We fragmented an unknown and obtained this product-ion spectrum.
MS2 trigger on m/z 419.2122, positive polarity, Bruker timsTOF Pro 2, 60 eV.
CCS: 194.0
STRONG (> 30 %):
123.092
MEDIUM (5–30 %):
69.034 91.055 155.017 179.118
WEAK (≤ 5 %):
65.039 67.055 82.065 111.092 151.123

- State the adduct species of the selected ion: [M+H]+
- Assign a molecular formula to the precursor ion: C21H31N4O3S+
- What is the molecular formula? C21H30N4O3S
- Does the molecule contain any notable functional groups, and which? amide, sulfonamide, benzene ring, piperazine, pyrazole
- Elucidated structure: Cc1ccc(S(=O)(=O)N2CCN(C(=O)C(C)Cn3nc(C)c(C)c3C)CC2)cc1
